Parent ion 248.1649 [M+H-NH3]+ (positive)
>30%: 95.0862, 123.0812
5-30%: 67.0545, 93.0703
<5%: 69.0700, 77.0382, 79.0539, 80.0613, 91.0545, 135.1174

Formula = C15H24N2O2
Fragments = 123.0812 C8H11O+; 95.0862 C7H11+; 93.0703 C7H9+; 67.0545 C5H7+
Smiles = NC(=O)CN(C(=O)C1=CCCCCC1)C1CCCC1
Instrument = Bruker timsTOF Pro 2
Collision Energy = 40 eV
Ccs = 159.1
